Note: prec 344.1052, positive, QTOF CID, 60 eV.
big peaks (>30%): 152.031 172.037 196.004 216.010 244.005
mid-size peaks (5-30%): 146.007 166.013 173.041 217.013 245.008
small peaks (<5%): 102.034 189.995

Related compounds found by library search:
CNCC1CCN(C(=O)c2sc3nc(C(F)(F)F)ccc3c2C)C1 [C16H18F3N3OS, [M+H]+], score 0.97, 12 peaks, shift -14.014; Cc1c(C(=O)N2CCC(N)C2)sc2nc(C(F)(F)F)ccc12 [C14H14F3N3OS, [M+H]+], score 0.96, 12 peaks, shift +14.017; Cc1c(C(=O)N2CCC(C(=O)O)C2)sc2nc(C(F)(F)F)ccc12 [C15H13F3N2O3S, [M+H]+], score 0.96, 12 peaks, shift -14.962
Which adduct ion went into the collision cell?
[M+H]+
Which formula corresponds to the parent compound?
C15H16F3N3OS
Index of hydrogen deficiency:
8
Putative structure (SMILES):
Cc1c(C(=O)N2CCC(CN)C2)sc2nc(C(F)(F)F)ccc12
What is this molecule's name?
1-{1-[3-methyl-6-(trifluoromethyl)thieno[2,3-b]pyridine-2-carbonyl]pyrrolidin-3-yl}methanamine
